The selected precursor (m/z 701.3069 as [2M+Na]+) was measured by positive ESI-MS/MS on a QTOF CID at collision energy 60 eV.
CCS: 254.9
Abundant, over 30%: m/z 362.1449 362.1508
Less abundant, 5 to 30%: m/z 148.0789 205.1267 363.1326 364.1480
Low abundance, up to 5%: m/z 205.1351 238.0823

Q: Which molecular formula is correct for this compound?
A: C19H21N3O3
Q: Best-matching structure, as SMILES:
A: CNC(=O)c1ccc(CN(C)CCn2c(=O)oc3ccccc32)cc1
